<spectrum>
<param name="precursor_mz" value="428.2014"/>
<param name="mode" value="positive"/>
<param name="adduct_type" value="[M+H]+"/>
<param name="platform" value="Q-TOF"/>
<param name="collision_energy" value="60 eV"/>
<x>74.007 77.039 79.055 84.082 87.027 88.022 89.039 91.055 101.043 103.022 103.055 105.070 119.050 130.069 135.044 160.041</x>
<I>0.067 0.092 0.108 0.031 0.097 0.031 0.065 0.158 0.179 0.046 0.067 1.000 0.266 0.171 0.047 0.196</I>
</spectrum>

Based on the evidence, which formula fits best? C23H29N3O3S. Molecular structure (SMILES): Cc1ccc(CNC(=O)c2cccc(CNC(=O)N3CCS(=O)CC(C)C3)c2)cc1.
